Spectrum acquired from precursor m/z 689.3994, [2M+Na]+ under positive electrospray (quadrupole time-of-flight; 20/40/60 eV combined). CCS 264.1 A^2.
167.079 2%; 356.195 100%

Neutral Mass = 333.2052
Formula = C18H27N3O3
Precursor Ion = C36H54N6NaO6+
Fragments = 356.195 C18H27N3NaO3+
Smiles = Cc1cc(C)cc(CC(C)NC(=O)N2CC(C)OC(C(N)=O)C2)c1
Name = (6R)-N4-[1-(3,5-dimethylphenyl)propan-2-yl]-6-methylmorpholine-2,4-dicarboxamide
